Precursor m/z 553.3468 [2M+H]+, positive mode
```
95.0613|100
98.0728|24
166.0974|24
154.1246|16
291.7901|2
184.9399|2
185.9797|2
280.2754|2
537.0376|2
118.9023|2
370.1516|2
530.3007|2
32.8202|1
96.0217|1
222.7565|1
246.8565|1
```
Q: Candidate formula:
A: C13H20N6O
Q: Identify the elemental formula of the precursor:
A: C26H41N12O2+
Q: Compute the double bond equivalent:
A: 7
Q: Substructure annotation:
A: urea, pyrazole
Q: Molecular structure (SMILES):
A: Cc1cc(NC(=O)NCCc2cn[nH]c2)nn1C(C)C
Q: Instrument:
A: Bruker timsTOF Pro 2
Q: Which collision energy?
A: 60 eV
Q: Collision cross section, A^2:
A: 285.6
